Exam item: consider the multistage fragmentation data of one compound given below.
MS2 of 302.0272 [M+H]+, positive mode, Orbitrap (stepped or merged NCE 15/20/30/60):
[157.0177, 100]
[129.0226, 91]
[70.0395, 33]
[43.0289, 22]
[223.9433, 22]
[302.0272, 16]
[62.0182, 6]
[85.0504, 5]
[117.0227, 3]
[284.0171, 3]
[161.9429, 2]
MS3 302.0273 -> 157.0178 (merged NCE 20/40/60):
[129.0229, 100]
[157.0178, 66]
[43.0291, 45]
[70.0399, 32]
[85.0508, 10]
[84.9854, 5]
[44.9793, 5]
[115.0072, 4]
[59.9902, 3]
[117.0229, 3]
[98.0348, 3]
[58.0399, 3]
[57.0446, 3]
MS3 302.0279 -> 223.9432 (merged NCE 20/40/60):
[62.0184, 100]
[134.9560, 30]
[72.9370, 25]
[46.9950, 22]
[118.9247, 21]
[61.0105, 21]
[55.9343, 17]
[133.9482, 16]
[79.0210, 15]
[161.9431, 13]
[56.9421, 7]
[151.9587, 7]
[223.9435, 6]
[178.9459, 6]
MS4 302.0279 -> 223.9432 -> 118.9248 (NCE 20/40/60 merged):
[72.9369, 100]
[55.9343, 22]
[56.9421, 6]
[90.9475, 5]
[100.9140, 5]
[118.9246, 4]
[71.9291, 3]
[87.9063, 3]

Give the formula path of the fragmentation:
C10H10ClFN5OS+ -(C6H5ClFN)-> C4H5N4OS+
FORMULA	C10H9ClFN5OS
SMILES	Nc1nc(SCC(=O)Nc2ccc(F)c(Cl)c2)n[nH]1
